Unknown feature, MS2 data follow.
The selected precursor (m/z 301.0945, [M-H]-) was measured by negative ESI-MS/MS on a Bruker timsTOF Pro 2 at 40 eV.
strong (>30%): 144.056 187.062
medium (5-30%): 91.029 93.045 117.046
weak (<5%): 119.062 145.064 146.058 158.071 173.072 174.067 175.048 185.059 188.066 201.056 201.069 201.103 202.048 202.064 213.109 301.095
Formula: C14H14N4O4
Smiles: O=C(NC1CCOC1C(=O)O)c1cccc(-n2cccn2)n1
